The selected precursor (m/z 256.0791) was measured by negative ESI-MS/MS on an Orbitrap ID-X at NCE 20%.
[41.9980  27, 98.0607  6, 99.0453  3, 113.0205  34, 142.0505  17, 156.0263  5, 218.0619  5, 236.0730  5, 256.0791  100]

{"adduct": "[M-H]-", "candidate_formulas": "C12H13F2NO3 (+0.1 ppm), C10H15F4NS (+0.9 ppm), C7H19N3O3S2 (-1.6 ppm), C9H14F3NO4 (-4.3 ppm), C15H12FNO2 (+4.5 ppm); 11 CHNOPSFCl formulas within 5 ppm", "formula": "C12H13F2NO3", "fragments": "236.0730 C12H11FNO3-, 218.0619 C12H9FNO2-, 156.0263 C7H4F2NO-, 142.0505 C6H8NO3-, 113.0205 C6H3F2-, 99.0453 C5H7O2-, 98.0607 C5H8NO-, 41.9980 CNO-", "smiles": "O=C(O)CCCCNC(=O)c1cc(F)ccc1F"}
